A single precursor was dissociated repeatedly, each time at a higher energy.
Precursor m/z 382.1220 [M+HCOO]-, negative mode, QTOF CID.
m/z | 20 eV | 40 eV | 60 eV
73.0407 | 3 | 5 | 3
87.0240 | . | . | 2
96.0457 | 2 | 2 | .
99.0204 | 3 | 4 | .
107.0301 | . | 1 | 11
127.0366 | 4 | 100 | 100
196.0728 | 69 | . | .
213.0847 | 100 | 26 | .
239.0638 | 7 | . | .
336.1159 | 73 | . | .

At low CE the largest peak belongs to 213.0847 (C10H11F2N2O-); by high CE, 127.0366 (C7H5F2-) is largest.
- Assign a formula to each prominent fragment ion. 336.1159 C16H16F2N3O3-, 213.0847 C10H11F2N2O-, 196.0728 C8H10N3O3-, 127.0366 C7H5F2-, 107.0301 C7H4F-
- Based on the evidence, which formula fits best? C16H17F2N3O3
- Identify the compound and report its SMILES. O=C(CNC(=O)NCc1ccco1)NCCc1cc(F)cc(F)c1
